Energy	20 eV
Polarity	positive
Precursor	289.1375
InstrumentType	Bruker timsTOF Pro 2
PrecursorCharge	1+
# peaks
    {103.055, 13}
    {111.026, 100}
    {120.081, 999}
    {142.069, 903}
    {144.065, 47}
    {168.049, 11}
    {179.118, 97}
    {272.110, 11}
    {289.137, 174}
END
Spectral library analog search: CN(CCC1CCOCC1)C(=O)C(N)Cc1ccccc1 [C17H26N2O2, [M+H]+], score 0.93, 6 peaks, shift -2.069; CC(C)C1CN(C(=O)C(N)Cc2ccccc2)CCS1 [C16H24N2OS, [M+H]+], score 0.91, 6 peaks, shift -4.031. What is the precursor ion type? [M+H]+. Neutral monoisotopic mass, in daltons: 288.1296. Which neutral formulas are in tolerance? C16H20N2OS (+2.0 ppm), C11H15F3N6 (-2.8 ppm), C15H25ClOS (-4.3 ppm); 30 CHNOPSFCl formulas within 10 ppm. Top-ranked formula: C16H20N2OS. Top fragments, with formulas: 179.118 C10H15N2O+; 142.069 C7H12NS+; 120.081 C8H10N+; 111.026 C6H7S+. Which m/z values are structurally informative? 120.081 = phenylalanine immonium. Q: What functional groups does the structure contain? amide, primary amine, benzene ring, thiophene. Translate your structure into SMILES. CN(CCc1cccs1)C(=O)C(N)Cc1ccccc1.
